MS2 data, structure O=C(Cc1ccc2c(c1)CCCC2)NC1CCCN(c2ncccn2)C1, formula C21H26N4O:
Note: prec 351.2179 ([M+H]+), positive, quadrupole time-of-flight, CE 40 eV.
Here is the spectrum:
peak_mz	RelativeIntensity	annotation
162.1032	999	C9H12N3+
145.1016	297	C11H13+
134.0717	167	C7H8N3+
108.0561	139	C5H6N3+
